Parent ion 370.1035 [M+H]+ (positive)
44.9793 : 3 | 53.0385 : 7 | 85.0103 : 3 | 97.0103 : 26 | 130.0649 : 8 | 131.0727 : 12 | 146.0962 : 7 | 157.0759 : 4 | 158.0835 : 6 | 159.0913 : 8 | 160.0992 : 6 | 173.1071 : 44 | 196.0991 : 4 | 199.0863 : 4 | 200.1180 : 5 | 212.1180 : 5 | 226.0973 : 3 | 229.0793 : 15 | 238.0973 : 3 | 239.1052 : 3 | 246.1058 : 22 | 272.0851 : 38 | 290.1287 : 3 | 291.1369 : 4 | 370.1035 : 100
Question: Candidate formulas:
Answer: C19H19N3OS2 (-2.0 ppm), C13H21ClF5NOS (+2.6 ppm), C19H13F6N (+2.7 ppm), C10H20Cl2F3N5O2 (+4.4 ppm); 60 CHNOPSFCl formulas within 5 ppm
Question: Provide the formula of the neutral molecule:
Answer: C19H19N3OS2
Question: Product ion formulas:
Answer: 272.0851 C14H14N3OS+, 246.1058 C13H16N3S+, 97.0103 C5H5S+
Question: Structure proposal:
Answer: Cc1cccc(-n2nc3c(c2NC(=O)Cc2cccs2)CSC3)c1C
Question: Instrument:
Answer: Orbitrap ID-X, MSn scans merged into one pseudo-MS2
Question: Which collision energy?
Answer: NCE 20/40/45/60 merged
